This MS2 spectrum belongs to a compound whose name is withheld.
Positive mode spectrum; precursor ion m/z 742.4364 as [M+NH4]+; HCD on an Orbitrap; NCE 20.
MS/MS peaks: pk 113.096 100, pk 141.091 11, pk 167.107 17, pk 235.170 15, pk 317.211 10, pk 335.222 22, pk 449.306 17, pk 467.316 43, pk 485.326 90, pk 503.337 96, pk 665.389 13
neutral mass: 724.4034
formula: C38H60O13
smiles: CC(=O)OC(C)(C)CCC(=O)C(C)(O)C1C(O)CC2(C)C3CC=C4C(CC(O)C(OC5OC(CO)C(O)C(O)C5O)C4(C)C)C3(C)C(=O)CC12C
